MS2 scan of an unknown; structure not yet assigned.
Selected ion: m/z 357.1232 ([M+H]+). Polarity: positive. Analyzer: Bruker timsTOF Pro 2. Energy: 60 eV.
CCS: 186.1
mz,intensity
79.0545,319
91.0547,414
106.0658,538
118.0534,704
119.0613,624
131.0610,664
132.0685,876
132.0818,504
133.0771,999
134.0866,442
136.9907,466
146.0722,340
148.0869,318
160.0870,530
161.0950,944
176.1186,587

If [M+H]+ is correct, the neutral compound is 357.1232 - 1.0073 = 356.1159 Da.
Accurate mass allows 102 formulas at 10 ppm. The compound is C17H17ClN6O (+1.9 ppm, 12 rings plus double bonds).
Annotated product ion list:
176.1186 C10H14N3+, loss of C7H4ClN3O
160.0870 C9H10N3+, loss of C8H8ClN3O
148.0869 C8H10N3+, loss of C9H8ClN3O
136.9907 C6H2ClN2+, loss of C11H16N4O
132.0685 C8H8N2+, loss of C9H10ClN4O
131.0610 C8H7N2+, loss of C9H11ClN4O
118.0534 C7H6N2+, loss of C10H12ClN4O
Identified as CN(C)c1ccc(C2CCCN2C(=O)c2ncc(C#N)cc2Cl)nn1 (molecular formula C17H17ClN6O).
